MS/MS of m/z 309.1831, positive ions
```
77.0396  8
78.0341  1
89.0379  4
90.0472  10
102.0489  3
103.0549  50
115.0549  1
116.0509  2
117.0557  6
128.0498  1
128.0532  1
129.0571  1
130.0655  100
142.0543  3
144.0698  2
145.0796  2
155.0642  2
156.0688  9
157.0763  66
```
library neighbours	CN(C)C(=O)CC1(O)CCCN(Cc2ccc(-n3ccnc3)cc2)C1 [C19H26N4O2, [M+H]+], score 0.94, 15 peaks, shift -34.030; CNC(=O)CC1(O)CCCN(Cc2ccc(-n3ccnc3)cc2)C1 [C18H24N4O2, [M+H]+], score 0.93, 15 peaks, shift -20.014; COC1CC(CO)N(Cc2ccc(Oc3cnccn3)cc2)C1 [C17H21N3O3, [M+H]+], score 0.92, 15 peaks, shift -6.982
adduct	[M+H]+
formula	C17H20N6
groups	secondary amine, benzene ring, imidazole
smiles	Cc1nnc2n1CC(NCc1ccc(-n3ccnc3)cc1)CC2
name	N-{[4-(1H-imidazol-1-yl)phenyl]methyl}-3-methyl-5H,6H,7H,8H-[1,2,4]triazolo[4,3-a]pyridin-6-amine
instrument	Bruker timsTOF Pro 2
collision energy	60 eV
ccs	167.8
